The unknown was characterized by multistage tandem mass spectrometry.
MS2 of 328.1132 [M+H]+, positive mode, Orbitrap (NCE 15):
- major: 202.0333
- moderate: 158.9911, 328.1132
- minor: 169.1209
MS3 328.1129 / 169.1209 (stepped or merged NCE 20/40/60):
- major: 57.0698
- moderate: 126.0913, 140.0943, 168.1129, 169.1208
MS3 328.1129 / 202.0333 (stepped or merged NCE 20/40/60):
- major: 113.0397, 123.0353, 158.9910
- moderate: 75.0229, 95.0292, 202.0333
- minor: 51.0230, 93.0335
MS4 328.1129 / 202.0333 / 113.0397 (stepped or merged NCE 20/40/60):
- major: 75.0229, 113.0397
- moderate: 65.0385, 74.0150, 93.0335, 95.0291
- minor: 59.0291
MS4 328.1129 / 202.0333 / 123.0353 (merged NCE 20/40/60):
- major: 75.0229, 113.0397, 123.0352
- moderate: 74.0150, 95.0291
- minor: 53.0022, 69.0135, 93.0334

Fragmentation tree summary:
C14H19FN3O3S+, minus C6H4FO2S gives C8H15N3O+
C14H19FN3O3S+, minus C6H10N2O gives C8H9FNO2S+
Predicted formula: C14H18FN3O3S
Q: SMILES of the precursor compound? CN(Cc1noc(C(C)(C)C)n1)S(=O)(=O)c1ccc(F)cc1
Identify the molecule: N-[(5-tert-butyl-1,2,4-oxadiazol-3-yl)methyl]-4-fluoro-N-methylbenzene-1-sulfonamide
